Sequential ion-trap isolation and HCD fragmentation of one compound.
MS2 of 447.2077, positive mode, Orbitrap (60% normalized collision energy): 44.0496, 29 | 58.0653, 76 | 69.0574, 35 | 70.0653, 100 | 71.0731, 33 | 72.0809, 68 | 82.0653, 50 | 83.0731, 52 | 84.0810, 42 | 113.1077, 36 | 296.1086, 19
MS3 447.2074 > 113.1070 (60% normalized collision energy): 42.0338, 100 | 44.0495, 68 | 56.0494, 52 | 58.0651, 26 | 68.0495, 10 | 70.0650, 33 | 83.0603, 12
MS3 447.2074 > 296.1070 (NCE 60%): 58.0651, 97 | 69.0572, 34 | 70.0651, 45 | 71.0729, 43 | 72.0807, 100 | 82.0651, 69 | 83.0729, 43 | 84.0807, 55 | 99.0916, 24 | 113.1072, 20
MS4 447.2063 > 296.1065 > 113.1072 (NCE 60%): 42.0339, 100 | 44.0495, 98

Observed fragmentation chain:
C22H31N4O4S+ -(C16H18N2O4S)-> C6H13N2+
C22H31N4O4S+ -(C9H13NO)-> C13H18N3O3S+ -(C7H5NO3S)-> C6H13N2+
ADDUCT	[M+H]+
FORMULA	C22H30N4O4S
SMILES	Cc1ccccc1OCCNC(=O)Nc1cccc(S(=O)(=O)N2CCCN(C)CC2)c1
